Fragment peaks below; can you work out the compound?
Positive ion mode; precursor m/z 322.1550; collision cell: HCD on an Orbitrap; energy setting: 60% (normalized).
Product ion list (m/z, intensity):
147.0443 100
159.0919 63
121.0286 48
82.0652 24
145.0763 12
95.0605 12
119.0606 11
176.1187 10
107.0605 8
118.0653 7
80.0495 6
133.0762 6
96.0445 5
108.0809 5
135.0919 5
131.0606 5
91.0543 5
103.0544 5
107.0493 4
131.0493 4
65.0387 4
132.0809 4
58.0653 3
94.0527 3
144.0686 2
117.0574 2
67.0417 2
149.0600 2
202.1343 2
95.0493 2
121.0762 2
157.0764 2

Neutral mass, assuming [M+H]+: 322.1550 - 1.0073 = 321.1477 Da.
Against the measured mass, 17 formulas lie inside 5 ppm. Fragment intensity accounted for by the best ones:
C19H19N3O2 0.0 ppm, 100%
C9H17F2N9O2 +1.2 ppm, 68%
C16H20FN3O3 -3.6 ppm, 100%
Tie-break: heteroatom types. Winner C19H19N3O2 (0.0 ppm, RDBE 12); runner-up C16H20FN3O3 needs more element kinds.
Annotated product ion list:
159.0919 C10H11N2+, loss of C9H9NO2
147.0443 C9H7O2+, loss of C10H13N3
145.0763 C9H9N2+, loss of C10H11NO2
121.0286 C7H5O2+, loss of C12H15N3
119.0606 C7H7N2+, loss of C12H13NO2
95.0605 C5H7N2+, loss of C14H13NO2
82.0652 C5H8N+, loss of C14H12N2O2
The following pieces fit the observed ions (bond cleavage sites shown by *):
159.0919 *CC1CC(*)CN1c1ccccn1
147.0443 *C=CC(=O)c1ccccc1O
145.0763 *C1CC(*)N(c2ccccn2)C1
121.0286 *C(=O)c1ccccc1O
The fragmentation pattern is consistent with O=C(C=CN1CC2CC1CN2c1ccccn1)c1ccccc1O, formula C19H19N3O2.
Which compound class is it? Piperazines
